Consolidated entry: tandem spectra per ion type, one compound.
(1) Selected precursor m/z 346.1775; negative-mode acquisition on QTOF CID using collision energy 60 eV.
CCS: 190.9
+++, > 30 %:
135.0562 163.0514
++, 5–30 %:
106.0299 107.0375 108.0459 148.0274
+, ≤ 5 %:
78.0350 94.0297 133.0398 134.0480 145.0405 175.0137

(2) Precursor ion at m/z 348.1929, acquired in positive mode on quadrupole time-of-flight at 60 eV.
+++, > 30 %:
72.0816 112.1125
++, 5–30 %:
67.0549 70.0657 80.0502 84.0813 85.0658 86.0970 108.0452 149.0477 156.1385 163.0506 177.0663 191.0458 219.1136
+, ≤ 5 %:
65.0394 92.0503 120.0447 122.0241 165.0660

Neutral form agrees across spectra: 347.1848 from 346.1775 as [M-H]-, 347.1856 from 348.1929 as [M+H]+.
Formula: C18H25N3O4
Fragments: from the [M+H]+ precursor, 177.0663 C9H9N2O2+; 156.1385 C9H18NO+; 112.1125 C7H14N+; 72.0816 C4H10N+; 67.0549 C5H7+
Smiles: CC(C)C(NC1CCOCC1)C(=O)Nc1ccc2oc(=O)n(C)c2c1
